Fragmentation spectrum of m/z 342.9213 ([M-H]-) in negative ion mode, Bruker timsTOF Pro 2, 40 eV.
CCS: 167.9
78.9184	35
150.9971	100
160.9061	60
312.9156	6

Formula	C11H9BrN2O2S2
Fragments	160.9061 C4H2BrS-; 150.9971 C6H3N2OS-; 78.9184 Br-
Name	3-bromo-N-{4H,6H,7H-pyrano[4,3-d][1,3]thiazol-2-yl}thiophene-2-carboxamide
Smiles	O=C(Nc1nc2c(s1)COCC2)c1sccc1Br
